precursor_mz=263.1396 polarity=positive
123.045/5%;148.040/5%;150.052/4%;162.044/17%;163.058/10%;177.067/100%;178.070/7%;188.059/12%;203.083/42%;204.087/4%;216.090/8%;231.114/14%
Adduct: [M+H]+
Formula: C14H18N2O3
Precursor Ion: C14H19N2O3+
Fragments: 231.114 C13H15N2O2+; 216.090 C12H12N2O2+; 203.083 C11H11N2O2+; 188.059 C10H8N2O2+; 177.067 C9H9N2O2+; 162.044 C8H6N2O2+; 148.040 C8H6NO2+
Smiles: COc1ccc2oc(N3CCC(OC)CC3)nc2c1
Name: 5-methoxy-2-(4-methoxypiperidin-1-yl)-1,3-benzoxazole
Instrument: Bruker timsTOF Pro 2
Collision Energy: 40 eV
Ccs: 160.5
